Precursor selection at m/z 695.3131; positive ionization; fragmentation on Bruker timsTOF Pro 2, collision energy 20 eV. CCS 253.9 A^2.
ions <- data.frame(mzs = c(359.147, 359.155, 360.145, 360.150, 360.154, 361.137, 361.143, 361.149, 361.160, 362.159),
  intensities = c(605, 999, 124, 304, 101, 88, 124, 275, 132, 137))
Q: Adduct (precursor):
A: [2M+Na]+
Q: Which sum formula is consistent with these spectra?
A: C18H25ClN2O2
